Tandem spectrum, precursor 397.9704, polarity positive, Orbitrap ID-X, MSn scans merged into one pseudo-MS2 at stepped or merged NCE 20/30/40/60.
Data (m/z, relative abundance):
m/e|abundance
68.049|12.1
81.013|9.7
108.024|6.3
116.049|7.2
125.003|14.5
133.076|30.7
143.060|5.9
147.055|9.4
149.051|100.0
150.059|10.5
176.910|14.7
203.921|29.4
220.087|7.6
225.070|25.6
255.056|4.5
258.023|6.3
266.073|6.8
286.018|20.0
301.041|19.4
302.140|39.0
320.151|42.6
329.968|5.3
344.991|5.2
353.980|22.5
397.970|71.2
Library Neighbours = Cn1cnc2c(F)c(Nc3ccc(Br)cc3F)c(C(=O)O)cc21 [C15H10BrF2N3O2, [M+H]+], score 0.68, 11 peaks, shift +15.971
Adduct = [M+H]+
Formula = C15H10BrClFN3O2
Fragments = 353.980 C14H11BrClFN3+, 286.018 C14H6ClFN3O+, 203.921 C6H4BrClN+, 149.051 C8H6FN2+, 133.076 C8H9N2+
Smiles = Cn1cnc2c(F)c(Nc3ccc(Br)cc3Cl)c(C(=O)O)cc21
